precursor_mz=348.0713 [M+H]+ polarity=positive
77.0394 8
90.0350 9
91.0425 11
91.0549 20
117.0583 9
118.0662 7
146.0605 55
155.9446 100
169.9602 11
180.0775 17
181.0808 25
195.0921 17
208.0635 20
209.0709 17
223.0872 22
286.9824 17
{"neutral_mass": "347.0633", "formula": "C16H18BrN3O", "smiles": "Cc1cc(CN(C)C)cc(NC(=O)c2ncccc2Br)c1", "instrument": "Bruker timsTOF Pro 2", "collision_energy": "60 eV", "ccs": "180.8"}
